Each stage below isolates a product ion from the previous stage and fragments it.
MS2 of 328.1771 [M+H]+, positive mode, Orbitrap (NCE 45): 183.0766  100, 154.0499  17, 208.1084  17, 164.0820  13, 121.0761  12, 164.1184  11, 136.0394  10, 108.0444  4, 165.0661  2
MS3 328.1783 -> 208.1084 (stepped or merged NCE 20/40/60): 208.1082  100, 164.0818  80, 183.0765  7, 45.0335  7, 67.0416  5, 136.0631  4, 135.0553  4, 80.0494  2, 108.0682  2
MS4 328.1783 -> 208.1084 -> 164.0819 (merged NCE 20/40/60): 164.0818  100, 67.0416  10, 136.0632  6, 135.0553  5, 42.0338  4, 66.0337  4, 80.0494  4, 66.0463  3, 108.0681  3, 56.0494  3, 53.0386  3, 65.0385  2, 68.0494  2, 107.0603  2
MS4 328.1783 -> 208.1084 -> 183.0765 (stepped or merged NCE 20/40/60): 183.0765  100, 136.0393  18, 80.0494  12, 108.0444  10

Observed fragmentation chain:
C17H22N5O2+ -(C7H8N2)-> C10H14N3O2+ -(C2H4O)-> C8H10N3O+
Best-fit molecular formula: C17H21N5O2
Tentative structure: Cc1nn(C)c(=O)c(C(=O)N2CCN(c3ccccn3)CC2)c1C
